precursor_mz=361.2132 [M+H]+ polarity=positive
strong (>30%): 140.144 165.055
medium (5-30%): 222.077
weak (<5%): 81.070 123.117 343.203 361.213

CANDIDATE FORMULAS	C19H33ClO4 (-2.3 ppm), C20H28N2O4 (+2.8 ppm), C16H32F3O3P (+5.0 ppm), C15H26F2N6O2 (-7.2 ppm), C17H30ClFN4O (-9.1 ppm); 39 CHNOPSFCl formulas within 10 ppm
FORMULA	C20H28N2O4
FRAGMENTS	222.077 C11H12NO4+, 165.055 C9H9O3+, 140.144 C9H18N+
SMILES	COc1ccc(C(=O)NCC(=O)N2CCCC2C2CCCC2)cc1OC
INSTRUMENT	Bruker timsTOF Pro 2
COLLISION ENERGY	20 eV
CCS	196.1
